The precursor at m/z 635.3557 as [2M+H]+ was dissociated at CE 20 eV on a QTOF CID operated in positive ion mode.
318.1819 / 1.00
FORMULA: C17H23N3O3
PRECURSOR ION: C34H47N6O6+
FRAGMENTS: 318.1819 C17H24N3O3+
RDBE: 8
